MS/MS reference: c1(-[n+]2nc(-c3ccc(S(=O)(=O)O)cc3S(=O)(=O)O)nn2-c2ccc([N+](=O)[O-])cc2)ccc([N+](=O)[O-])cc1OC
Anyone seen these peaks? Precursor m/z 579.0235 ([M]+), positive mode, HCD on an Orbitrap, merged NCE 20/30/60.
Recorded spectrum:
s (over 30%): 65.0383 66.0461 75.0226 92.0254 94.0410 140.0341 150.0296 180.0404
m (5 to 30%): 63.0227 64.0305 78.0461 110.0360
